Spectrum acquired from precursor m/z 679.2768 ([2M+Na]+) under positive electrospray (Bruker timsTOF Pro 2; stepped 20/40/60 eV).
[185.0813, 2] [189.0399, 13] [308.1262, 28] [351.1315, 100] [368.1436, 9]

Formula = C18H20N2O4
Fragments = 351.1315 C18H20N2NaO4+, 308.1262 C17H19NNaO3+
Smiles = COc1cccc(C(N)=O)c1OCc1cccc(C(=O)N(C)C)c1
